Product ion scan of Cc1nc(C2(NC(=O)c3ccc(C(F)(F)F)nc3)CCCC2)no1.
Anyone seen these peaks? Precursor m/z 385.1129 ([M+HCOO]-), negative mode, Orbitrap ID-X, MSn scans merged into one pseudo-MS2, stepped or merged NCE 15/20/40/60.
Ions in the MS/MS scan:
41.0141 <8> CHN2-, 44.9977 <9>, 83.0248 <100> C3H3N2O-, 279.0862 <5> C13H10F3N4-, 297.0968 <4> C13H12F3N4O-, 339.1074 <75> C15H14F3N4O2-
